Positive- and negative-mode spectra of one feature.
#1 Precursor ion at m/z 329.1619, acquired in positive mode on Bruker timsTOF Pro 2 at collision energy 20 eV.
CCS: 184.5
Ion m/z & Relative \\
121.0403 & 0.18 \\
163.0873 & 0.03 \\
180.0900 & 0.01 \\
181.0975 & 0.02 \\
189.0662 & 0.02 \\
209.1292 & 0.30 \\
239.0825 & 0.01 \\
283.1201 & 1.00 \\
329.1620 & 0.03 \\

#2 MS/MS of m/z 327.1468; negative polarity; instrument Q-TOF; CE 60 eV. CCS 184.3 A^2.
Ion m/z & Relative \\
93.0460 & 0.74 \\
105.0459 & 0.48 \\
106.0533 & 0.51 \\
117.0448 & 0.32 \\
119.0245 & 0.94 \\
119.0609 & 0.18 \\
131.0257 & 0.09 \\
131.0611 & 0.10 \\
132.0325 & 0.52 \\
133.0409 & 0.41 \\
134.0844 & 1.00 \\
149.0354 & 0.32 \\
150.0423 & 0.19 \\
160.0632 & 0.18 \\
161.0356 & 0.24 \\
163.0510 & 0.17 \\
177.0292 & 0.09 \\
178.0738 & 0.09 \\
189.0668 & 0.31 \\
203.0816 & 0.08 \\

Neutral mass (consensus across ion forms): 328.1546 from 329.1619 as [M+H]+; 328.1541 from 327.1468 as [M-H]-
Formula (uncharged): C17H20N4O3
Can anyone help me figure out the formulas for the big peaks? from the [M-H]- precursor, 189.0668 C10H9N2O2-; 160.0632 C9H8N2O-; 119.0245 C6H3N2O-; 105.0459 C6H5N2-; 93.0460 C5H5N2-
Candidate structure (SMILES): CCNc1ccc(C(=O)OCC)cc1NC(=O)Cc1cncnc1
Identify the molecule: ethyl 4-(ethylamino)-3-[2-(pyrimidin-5-yl)acetamido]benzoate
